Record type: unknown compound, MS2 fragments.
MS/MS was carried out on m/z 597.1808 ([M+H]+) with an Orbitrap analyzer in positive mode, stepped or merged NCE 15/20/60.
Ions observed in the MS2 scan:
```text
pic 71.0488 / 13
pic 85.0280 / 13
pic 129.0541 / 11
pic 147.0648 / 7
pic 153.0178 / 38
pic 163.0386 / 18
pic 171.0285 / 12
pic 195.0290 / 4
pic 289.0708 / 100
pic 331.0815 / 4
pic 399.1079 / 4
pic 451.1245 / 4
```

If [M+H]+ is correct, the neutral compound is 597.1808 - 1.0073 = 596.1735 Da.
Mass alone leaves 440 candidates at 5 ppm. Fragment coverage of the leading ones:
C27H31F2N2O9P 0.0 ppm, 100%
C23H27F6N6O4P -0.1 ppm, 100%
C25H28N10O4S2 -0.2 ppm, 100%
C30H22F2N8O4 +0.5 ppm, 100%
C27H32O15 -1.0 ppm, 100%
Tied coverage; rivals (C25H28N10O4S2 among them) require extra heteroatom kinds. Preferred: C27H32O15, -1.0 ppm, RDBE 12.
Assign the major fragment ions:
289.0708 C15H13O6+, loss of C12H20O9
163.0386 C9H7O3+, loss of C18H26O12
153.0178 C7H5O4+, loss of C20H28O11
85.0280 C4H5O2+, loss of C23H28O13
71.0488 C4H7O+, loss of C23H26O14
Fragment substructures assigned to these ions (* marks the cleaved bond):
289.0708 *Oc1cc(O)c2c(c1)OC(c1ccc(O)c(O)c1)CC2=O
85.0280 *C(C)C(O)C(*)O
Annotated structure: Neoeriocitrin (C27H32O15), Oc1cc(C2CC(=O)c3c(O)cc(OC4OC(CO)C(O)C(O)C4OC4OC(C)C(O)C(O)C4O)cc3O2)ccc1O
Because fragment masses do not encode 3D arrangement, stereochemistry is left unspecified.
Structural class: Flavonoids
